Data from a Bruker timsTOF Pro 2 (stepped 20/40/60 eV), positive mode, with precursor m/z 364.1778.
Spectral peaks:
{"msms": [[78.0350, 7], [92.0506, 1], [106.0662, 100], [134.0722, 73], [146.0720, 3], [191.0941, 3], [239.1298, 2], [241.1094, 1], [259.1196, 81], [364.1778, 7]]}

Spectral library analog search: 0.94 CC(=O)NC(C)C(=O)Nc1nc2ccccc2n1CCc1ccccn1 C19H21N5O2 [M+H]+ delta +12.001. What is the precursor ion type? [M+H]+. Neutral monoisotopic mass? 363.1695. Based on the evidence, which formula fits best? C20H21N5O2. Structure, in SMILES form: n1(CCc2ccccn2)c(NC(=O)CNC(=O)C2CC2)nc2ccccc21. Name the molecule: 2-(cyclopropylformamido)-N-{1-[2-(pyridin-2-yl)ethyl]-1H-1,3-benzodiazol-2-yl}acetamide.
